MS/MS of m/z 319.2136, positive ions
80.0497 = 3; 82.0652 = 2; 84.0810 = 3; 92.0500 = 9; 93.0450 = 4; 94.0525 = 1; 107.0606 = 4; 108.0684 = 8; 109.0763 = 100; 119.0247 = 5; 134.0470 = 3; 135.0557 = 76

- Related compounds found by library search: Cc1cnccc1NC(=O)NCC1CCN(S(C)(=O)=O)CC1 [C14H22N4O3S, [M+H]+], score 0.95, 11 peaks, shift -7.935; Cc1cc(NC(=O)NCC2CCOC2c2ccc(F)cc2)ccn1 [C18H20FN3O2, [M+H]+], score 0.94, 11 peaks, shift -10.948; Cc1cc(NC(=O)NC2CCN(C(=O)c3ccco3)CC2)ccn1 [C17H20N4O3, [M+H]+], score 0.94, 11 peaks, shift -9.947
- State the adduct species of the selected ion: [M+H]+
- What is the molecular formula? C17H26N4O2
- Product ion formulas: 135.0557 C7H7N2O+; 109.0763 C6H9N2+; 92.0500 C6H6N+
- Structure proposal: Cc1cc(NC(=O)NC2CCN(C(=O)CC(C)C)CC2)ccn1
- Instrument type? Bruker timsTOF Pro 2
- Collision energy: 60 eV
- Collision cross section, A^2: 182.7
